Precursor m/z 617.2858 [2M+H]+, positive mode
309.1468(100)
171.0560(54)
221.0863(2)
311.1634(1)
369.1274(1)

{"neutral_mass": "308.1386", "formula": "C16H16N6O", "precursor_ion": "C32H33N12O2+", "fragments": "309.1468 C16H17N6O+; 171.0560 C10H7N2O+", "smiles": "Cc1nnc2n1CCN(C(=O)c1ccccc1-n1cccn1)C2", "instrument": "Bruker timsTOF Pro 2", "collision_energy": "stepped 20/40/60 eV", "ccs": "233.0"}
